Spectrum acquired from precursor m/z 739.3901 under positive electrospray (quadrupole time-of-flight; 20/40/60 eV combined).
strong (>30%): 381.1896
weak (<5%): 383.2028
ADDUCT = [2M+Na]+
NEUTRAL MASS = 358.2005
FORMULA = C19H26N4O3
